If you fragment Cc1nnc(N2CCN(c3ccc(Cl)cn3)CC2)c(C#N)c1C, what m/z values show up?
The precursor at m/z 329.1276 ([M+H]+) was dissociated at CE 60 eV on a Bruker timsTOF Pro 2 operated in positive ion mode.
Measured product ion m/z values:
76.018 24 C5H2N+
91.029 15 C5H3N2+
92.050 14 C6H6N+
93.045 17 C5H5N2+
105.045 16 C6H5N2+
111.995 100 C5H3ClN+
117.045 25 C7H5N2+
119.061 44 C7H7N2+
133.065 18
134.071 25 C7H8N3+
148.087 39 C8H10N3+
149.082 74 C7H9N4+
155.037 45 C7H8ClN2+
175.098 83 C9H11N4+
CCS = 175.4
